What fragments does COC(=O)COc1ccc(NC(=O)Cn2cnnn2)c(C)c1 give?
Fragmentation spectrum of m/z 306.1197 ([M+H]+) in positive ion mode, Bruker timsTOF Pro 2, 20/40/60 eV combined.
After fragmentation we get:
m/z = 221.0928 | I = 999,
m/z = 278.1141 | I = 811,
m/z = 250.1193 | I = 564,
m/z = 131.0608 | I = 466,
m/z = 118.0654 | I = 444,
m/z = 120.0764 | I = 416,
m/z = 91.0545 | I = 289,
m/z = 161.0710 | I = 288,
m/z = 133.0767 | I = 231,
m/z = 106.0652 | I = 216
